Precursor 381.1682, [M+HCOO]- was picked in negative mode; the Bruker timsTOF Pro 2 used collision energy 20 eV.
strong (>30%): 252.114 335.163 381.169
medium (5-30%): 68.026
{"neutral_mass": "336.1699", "formula": "C18H20N6O", "groups": "alcohol; benzene ring; pyrrolidine; pyrimidine", "smiles": "OC1(Cn2ccnn2)CCN(c2ccnc(Cc3ccccc3)n2)C1"}
